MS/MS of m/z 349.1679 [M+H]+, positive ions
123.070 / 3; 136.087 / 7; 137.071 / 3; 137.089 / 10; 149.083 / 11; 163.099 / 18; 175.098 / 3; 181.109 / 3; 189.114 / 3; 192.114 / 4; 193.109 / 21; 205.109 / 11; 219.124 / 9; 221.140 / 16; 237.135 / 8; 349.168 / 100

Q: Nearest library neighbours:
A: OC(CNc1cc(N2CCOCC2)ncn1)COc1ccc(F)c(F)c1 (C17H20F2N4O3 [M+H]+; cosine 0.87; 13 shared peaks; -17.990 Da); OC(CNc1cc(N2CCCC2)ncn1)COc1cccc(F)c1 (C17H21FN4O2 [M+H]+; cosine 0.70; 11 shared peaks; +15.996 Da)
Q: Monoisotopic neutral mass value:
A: 348.1598
Q: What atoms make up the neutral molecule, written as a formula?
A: C17H21FN4O3
Q: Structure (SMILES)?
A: OC(CNc1cc(N2CCOCC2)ncn1)COc1ccc(F)cc1
Q: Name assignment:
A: 1-(4-fluorophenoxy)-3-{[6-(morpholin-4-yl)pyrimidin-4-yl]amino}propan-2-ol
Q: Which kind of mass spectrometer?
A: Bruker timsTOF Pro 2
Q: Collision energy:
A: stepped 20/40/60 eV
Q: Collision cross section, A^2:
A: 189.0
